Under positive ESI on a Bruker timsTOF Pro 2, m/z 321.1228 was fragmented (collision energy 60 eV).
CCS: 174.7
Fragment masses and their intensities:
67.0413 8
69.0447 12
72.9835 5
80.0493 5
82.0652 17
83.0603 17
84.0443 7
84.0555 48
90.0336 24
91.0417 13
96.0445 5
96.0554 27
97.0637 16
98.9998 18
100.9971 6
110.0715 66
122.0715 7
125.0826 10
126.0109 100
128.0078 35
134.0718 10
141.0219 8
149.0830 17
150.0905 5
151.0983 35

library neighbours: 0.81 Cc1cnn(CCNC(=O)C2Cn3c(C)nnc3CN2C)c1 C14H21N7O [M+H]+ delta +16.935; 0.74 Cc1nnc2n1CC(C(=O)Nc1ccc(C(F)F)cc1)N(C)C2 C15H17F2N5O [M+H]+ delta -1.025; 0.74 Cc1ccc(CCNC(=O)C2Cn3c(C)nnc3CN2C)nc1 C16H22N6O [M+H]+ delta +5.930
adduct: [M+H]+
neutral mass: 320.1152
candidate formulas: C14H17ClN6O (+0.9 ppm), C7H13F5N8O (+7.1 ppm), C17H13FN6 (-9.5 ppm); 59 CHNOPSFCl formulas within 10 ppm
formula: C14H17ClN6O
fragments: 151.0983 C7H11N4+; 149.0830 C7H9N4+; 126.0109 C6H5ClN+; 110.0715 C5H8N3+; 96.0554 C4H6N3+; 90.0336 C6H4N+; 84.0555 C3H6N3+; 82.0652 C5H8N+
smiles: Cc1nnc2n1CC(C(=O)NCc1ccc(Cl)cn1)N(C)C2
